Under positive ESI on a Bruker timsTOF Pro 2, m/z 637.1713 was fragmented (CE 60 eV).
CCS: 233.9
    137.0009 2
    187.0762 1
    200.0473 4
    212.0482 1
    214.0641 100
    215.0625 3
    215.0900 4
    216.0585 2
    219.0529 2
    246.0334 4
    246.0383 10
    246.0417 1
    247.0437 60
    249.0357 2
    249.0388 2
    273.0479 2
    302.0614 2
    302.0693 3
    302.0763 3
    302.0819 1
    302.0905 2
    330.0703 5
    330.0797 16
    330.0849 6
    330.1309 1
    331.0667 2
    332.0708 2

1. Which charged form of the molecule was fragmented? [2M+Na]+
2. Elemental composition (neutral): C13H14FN5OS
3. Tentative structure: C1CCN(c2cccc(F)c2)C(=O)C1Sc1nnnn1C
